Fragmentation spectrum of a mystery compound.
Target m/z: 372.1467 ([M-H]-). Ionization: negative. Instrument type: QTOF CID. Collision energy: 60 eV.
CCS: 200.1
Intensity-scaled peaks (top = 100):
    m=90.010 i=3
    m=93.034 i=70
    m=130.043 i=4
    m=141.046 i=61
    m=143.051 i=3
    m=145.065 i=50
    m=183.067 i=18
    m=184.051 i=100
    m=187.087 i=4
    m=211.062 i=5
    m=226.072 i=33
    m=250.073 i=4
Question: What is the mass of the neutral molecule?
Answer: 373.1539
Question: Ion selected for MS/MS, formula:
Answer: C21H18N5O2-
Question: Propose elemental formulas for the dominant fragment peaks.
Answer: 226.072 C11H8N5O-; 211.062 C11H7N4O-; 183.067 C10H7N4-; 145.065 C10H9O-; 93.034 C6H5O-
Question: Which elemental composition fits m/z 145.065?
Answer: C10H9O-
Question: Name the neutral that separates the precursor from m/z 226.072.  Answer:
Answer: C10H10O
Question: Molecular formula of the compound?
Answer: C21H19N5O2
Question: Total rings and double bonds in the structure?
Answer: 15
Question: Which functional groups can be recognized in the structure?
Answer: aniline nitrogen, benzene ring, pyrazole, pyrimidine
Question: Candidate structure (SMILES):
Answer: O=c1[nH]c(NC2CCCOc3ccccc32)nc2c1cnn2-c1ccccc1
